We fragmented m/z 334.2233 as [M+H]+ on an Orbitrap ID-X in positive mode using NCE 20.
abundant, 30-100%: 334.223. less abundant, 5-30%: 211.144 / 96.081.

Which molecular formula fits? C17H27N5O2
Q: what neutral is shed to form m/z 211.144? C6H9N3
Ring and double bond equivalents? 7
Can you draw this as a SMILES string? Cc1cc(N(C)C2CCN(CC(=O)N3CCOCC3)CC2)ncn1
